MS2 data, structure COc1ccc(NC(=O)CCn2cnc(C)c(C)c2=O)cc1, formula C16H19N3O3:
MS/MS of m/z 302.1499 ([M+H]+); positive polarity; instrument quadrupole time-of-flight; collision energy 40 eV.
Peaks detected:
| ProductMz | int |
| :-: | :-: |
| 122.060 | 999 |
| 125.071 | 360 |
| 136.076 | 171 |
| 178.087 | 133 |
| 179.083 | 126 |
| 124.076 | 44 |
| 150.092 | 41 |
CCS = 176.2
